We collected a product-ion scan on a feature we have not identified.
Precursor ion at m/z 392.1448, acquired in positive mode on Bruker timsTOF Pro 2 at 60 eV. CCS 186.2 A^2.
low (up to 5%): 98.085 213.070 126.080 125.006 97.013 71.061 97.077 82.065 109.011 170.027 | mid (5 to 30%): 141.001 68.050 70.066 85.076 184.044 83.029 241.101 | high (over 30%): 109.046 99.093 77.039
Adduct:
[M+H]+
For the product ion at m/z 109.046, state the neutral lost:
C12H17N3O3S
Give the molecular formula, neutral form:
C19H22FN3O3S
What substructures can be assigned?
sulfonamide, urea, benzene ring, aryl fluoride
Any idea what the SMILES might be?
O=S(=O)(c1ccccc1)N1CCCN(C(=O)NCc2ccc(F)cc2)CC1
